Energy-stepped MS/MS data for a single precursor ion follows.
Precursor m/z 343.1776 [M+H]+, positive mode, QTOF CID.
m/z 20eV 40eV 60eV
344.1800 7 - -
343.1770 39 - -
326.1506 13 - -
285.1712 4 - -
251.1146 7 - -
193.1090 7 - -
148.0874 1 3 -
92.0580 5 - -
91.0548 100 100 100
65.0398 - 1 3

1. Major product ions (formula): 326.1506 C18H20N3O3+; 91.0548 C7H7+
2. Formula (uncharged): C18H22N4O3
3. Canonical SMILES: Cn1cc(C2CN(C(=O)COCc3ccccc3)CC2C(N)=O)cn1
